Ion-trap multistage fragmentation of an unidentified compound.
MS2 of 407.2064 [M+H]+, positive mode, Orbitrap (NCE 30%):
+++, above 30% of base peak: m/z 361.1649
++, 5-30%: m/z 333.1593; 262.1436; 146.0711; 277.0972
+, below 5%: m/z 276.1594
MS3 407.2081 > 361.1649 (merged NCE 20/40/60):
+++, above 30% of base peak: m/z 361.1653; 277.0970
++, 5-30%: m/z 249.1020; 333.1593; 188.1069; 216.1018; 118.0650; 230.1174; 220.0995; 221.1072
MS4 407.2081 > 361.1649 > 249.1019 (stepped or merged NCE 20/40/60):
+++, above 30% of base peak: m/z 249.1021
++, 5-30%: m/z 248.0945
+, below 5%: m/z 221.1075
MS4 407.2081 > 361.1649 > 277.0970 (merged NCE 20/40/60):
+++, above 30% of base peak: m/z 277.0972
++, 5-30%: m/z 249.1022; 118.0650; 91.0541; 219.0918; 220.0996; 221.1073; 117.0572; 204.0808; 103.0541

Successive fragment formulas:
C23H27N4O3+ -(C2H6O)-> C21H21N4O2+ -(C5H8N2O)-> C16H13N2O+
C23H27N4O3+ -(C2H6O)-> C21H21N4O2+ -(C4H8N2)-> C17H13N2O2+
formula: C23H26N4O3
smiles: CCOC(=O)C1=C(C)NC2=C(C(=O)CC(C)(C)C2)C1c1cn(-c2ccccc2)nn1
